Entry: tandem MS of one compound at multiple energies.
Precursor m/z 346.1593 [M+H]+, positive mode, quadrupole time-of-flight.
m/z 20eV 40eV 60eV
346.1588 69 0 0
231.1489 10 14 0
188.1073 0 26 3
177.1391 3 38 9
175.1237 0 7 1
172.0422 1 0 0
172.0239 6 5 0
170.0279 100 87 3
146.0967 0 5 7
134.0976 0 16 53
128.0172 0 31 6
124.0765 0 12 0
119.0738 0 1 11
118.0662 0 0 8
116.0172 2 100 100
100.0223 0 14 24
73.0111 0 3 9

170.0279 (C7H8NO2S+) rules the low-energy spectrum, and 116.0172 (C4H6NOS+) rules the high-energy one.
Q: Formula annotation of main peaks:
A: 231.1489 C14H19N2O+, 188.1073 C12H14NO+, 177.1391 C11H17N2+, 170.0279 C7H8NO2S+, 134.0976 C9H12N+, 128.0172 C5H6NOS+, 124.0765 C7H10NO+, 119.0738 C8H9N+
Q: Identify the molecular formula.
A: C18H23N3O2S
Q: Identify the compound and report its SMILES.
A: Cc1cccc(N2CCN(C(=O)CCn3c(C)csc3=O)CC2)c1
